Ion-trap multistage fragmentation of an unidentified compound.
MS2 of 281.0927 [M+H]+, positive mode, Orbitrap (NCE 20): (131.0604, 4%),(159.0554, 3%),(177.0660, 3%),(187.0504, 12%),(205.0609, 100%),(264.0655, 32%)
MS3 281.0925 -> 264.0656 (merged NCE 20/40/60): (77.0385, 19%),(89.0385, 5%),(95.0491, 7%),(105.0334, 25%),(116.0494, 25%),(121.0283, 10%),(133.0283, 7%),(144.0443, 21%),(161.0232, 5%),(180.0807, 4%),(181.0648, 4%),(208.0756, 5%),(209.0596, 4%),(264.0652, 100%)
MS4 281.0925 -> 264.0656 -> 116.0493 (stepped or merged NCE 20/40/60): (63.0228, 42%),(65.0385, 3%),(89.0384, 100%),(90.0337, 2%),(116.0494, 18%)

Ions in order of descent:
C16H13N2O3+ -(H3N)-> C16H10NO3+ -(C8H4O3)-> C8H6N+
formula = C16H12N2O3
smiles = C(N)(=O)c1nc(-c2ccccc2)oc1Oc1ccccc1
